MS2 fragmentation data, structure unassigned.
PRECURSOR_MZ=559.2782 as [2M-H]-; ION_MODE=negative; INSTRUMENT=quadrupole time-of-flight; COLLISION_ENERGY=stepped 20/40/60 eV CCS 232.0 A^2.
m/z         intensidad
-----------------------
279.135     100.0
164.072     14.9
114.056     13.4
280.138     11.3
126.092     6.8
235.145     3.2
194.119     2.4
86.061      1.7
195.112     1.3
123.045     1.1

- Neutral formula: C14H20N2O4
- How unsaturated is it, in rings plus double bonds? 6
- What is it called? 2-{N-cyclopropyl-2-[(3,5-dimethyl-1,2-oxazol-4-yl)methyl]propanamido}acetic acid
- Annotation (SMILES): Cc1noc(C)c1CC(C)C(=O)N(CC(=O)O)C1CC1
